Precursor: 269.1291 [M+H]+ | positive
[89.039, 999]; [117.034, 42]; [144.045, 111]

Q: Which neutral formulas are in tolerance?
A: C13H17FN2O3 (-1.9 ppm), C16H16N2O2 (+2.4 ppm), C10H18F2N2O4 (-6.1 ppm), C9H13FN8O (+8.2 ppm), C9H21FN4S2 (+9.9 ppm); 19 CHNOPSFCl formulas within 10 ppm
Q: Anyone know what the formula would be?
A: C16H16N2O2
Q: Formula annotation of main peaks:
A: 144.045 C9H6NO+
Q: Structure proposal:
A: C=CCN(CC=C)C(=O)c1cc2ccccc2c(=O)[nH]1
Q: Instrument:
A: Bruker timsTOF Pro 2
Q: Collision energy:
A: 60 eV
Q: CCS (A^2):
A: 159.5
